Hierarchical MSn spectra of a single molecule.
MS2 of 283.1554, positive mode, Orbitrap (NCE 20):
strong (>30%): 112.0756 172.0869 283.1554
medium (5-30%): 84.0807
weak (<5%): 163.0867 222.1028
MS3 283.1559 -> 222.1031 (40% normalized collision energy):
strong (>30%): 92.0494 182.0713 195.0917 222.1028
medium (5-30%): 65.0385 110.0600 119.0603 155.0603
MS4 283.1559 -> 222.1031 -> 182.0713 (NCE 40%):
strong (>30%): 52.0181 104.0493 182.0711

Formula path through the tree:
C16H19N4O+ -(C2H7NO)-> C14H12N3+ -(C3H4)-> C11H8N3+
What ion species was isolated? [M+H]+. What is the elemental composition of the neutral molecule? C16H18N4O. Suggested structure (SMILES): N(C(=O)C1CCNCC1)c1cnc(-c2ccccc2)nc1.
